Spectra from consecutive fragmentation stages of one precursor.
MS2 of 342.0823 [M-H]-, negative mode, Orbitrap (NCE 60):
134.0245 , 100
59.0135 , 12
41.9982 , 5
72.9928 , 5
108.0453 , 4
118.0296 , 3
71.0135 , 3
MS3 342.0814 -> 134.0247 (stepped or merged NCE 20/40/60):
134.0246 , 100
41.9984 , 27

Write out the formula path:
C14H16NO9- -(C7H12O7)-> C7H4NO2-
- Formula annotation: C14H17NO9
- Tentative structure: O=C1C(OC2OC(CO)C(O)C(O)C2O)Oc2ccccc2N1O
- Name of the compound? DIBOA beta-D-glucoside
